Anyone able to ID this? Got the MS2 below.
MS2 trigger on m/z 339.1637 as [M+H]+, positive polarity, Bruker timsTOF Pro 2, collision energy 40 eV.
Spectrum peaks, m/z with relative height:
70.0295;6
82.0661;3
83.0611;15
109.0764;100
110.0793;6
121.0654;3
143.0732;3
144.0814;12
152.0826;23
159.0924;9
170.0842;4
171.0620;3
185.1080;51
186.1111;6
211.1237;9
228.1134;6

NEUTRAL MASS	338.1554
FRAGMENTS	211.1237 C11H16FN2O+, 185.1080 C9H14FN2O+, 109.0764 C6H9N2+, 83.0611 C4H7N2+, 70.0295 C3H4NO+
FORMULA	C16H20F2N4O2
SMILES	CC(NC(=O)NC(C)c1cnn(C)c1)c1cccc(OC(F)F)c1
